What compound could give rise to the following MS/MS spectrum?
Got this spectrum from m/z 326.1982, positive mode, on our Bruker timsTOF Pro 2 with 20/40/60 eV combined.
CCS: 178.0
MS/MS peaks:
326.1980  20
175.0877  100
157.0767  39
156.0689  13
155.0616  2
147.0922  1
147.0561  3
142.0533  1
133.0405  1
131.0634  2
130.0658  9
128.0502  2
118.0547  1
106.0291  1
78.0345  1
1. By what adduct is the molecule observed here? [M+H]+
2. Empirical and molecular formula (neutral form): C18H23N5O
3. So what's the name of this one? 3-[3-(4-methyl-1H-pyrazol-1-yl)pyrrolidine-1-carbonyl]-2-(pyrrolidin-1-yl)pyridine
4. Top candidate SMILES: Cc1cnn(C2CCN(C(=O)c3cccnc3N3CCCC3)C2)c1
